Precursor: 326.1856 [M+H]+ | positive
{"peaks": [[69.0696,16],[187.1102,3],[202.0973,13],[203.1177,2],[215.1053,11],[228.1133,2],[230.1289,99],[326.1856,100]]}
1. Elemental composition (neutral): C19H23N3O2
2. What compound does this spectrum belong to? 8-CYCLOPENTANECARBONYL-2-(3-METHOXYPHENYL)-5H,6H,7H,8H-IMIDAZO[1,2-A]PYRIMIDINE
3. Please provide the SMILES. c1cc(OC)cc(-c2cn3c(n2)N(C(=O)C2CCCC2)CCC3)c1
4. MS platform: Orbitrap ID-X
5. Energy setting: merged NCE 20/45/60
